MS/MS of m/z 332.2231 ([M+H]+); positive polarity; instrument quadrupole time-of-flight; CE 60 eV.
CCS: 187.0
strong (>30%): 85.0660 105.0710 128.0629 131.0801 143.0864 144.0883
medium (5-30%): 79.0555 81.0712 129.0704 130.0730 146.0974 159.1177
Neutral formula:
C20H29NO3
SMILES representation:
Cc1ccc(CC2(O)CCN(C(=O)CC3CCCCO3)CC2)cc1
What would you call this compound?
1-{4-hydroxy-4-[(4-methylphenyl)methyl]piperidin-1-yl}-2-(oxan-2-yl)ethan-1-one
